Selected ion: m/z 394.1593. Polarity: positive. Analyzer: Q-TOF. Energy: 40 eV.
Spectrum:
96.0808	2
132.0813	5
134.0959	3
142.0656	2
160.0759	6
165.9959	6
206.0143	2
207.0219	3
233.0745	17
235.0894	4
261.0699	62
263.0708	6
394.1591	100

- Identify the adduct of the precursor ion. [M+H]+
- What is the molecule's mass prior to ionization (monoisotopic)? 393.1511
- Formula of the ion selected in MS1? C22H24N3O2S+
- What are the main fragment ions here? 263.0708 C12H13N3O2S+; 233.0745 C12H13N2OS+; 160.0759 C10H10NO+
- Peak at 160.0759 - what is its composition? C10H10NO+
- Neutral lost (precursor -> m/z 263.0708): C10H11
- Molecular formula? C22H23N3O2S
- How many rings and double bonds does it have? 13
- Which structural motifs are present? amide, benzene ring, thiophene, pyrimidine
- SMILES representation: c1ccc2c(c1)N(C(=O)c1sc3nc4n(c(=O)c3c1C)CCCCC4)C(C)C2
